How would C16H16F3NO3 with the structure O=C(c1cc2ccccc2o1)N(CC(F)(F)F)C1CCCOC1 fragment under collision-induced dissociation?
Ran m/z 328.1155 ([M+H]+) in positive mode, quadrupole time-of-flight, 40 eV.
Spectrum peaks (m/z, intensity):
89.0397 (Intensität 8)
91.0551 (Intensität 4)
106.0105 (Intensität 4) "C3H2F2NO+"
119.0502 (Intensität 4)
143.0371 (Intensität 9) "C9H5NO+"
145.0290 (Intensität 100)
224.0525 (Intensität 5)
226.0484 (Intensität 34) "C11H7F3NO+"
244.0590 (Intensität 12) "C11H9F3NO2+"
328.1158 (Intensität 5) "C16H17F3NO3+"
CCS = 166.3
